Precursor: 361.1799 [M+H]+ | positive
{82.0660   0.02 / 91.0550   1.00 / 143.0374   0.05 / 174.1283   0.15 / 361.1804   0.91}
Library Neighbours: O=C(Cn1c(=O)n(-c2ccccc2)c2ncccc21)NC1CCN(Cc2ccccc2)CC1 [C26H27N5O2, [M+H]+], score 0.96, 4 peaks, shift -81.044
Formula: C19H25ClN4O
Precursor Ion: C19H26ClN4O+
Fragments: 174.1283 C12H16N+, 143.0374 C6H8ClN2+, 91.0550 C7H7+
Smiles: Cc1nn(CC(=O)NC2CCN(Cc3ccccc3)CC2)c(C)c1Cl
Instrument: Bruker timsTOF Pro 2
Collision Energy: stepped 20/40/60 eV
Ccs: 191.2
